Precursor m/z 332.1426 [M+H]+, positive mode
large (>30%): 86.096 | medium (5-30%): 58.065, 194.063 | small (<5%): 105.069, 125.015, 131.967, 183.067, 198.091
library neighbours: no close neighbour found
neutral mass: 331.1354
formula: C17H21N3O2S
groups: amide; tertiary amine; furan; thiophene
smiles: c1(C2CC(c3cccs3)=NN2C(=O)CN(CC)CC)ccco1
instrument: Orbitrap ID-X
collision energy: 60% (normalized)
